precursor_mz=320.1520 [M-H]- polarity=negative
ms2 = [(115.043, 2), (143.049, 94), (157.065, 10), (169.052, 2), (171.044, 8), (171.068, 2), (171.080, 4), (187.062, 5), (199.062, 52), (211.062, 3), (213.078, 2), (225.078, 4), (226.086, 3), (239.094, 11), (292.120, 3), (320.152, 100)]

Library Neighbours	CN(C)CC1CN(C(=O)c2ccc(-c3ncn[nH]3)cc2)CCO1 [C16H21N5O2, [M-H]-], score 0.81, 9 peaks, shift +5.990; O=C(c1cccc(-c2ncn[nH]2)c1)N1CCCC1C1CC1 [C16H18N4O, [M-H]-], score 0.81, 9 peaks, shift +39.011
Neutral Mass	321.1590
Formula	C18H19N5O
Fragments	239.094 C13H11N4O-, 199.062 C10H7N4O-, 171.044 C9H5N3O-, 157.065 C11H9O-, 143.049 C10H7O-
Smiles	Cn1cccc1C1CCCN1C(=O)c1ccc(-c2ncn[nH]2)cc1
Instrument	Bruker timsTOF Pro 2
Collision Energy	40 eV
Ccs	182.8
